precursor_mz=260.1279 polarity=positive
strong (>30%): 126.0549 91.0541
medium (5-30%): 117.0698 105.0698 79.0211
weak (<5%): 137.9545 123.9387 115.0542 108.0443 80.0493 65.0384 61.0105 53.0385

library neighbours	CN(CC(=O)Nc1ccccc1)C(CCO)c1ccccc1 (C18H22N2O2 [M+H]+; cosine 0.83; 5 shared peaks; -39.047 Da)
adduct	[M+H]+
formula	C15H17NO3
diagnostic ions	91.0541 = benzyl/tropylium
smiles	Cc1c(O)c(=O)ccn1C(CO)Cc1ccccc1
instrument	Orbitrap ID-X
collision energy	NCE 60%
